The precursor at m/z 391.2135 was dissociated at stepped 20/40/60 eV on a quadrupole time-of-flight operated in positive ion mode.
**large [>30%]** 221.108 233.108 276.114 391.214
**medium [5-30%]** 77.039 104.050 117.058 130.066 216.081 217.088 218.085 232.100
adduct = [M+H]+
formula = C23H26N4O2
smiles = O=C(NCc1cn(-c2ccccc2)nc1-c1ccccc1)NC1CCC(O)CC1
